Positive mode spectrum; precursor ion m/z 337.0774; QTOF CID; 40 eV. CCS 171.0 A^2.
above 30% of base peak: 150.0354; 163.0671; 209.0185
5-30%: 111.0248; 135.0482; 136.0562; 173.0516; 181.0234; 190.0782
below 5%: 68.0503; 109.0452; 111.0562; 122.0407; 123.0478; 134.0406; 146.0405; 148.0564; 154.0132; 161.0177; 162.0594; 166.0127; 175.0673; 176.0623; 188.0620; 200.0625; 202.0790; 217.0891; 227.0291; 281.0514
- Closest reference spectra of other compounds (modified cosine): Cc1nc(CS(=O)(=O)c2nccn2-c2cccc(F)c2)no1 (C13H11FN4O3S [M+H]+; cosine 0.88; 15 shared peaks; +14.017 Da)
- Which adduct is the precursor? [M+H]+
- Formula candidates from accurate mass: C14H13FN4O3S (+2.6 ppm), C17H18ClO3P (+5.7 ppm), C12H12F4N4OS (+9.9 ppm); 109 CHNOPSFCl formulas within 10 ppm
- Based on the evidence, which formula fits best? C14H13FN4O3S
- Which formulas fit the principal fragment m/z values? 209.0185 C9H6FN2OS+, 181.0234 C8H6FN2S+, 163.0671 C9H8FN2+
- Class-specific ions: 109.0452 = fluorobenzyl
- Substructure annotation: sulfone; benzene ring; imidazole; aryl fluoride
- Structure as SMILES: CCc1nc(CS(=O)(=O)c2nccn2-c2cccc(F)c2)no1
